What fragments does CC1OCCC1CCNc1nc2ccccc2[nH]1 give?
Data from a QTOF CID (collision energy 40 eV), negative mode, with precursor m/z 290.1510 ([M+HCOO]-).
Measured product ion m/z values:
132.0548 100
244.1444 85
131.0479 53
144.0540 19
133.0638 15
145.0675 10
117.0448 4
CCS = 242.6
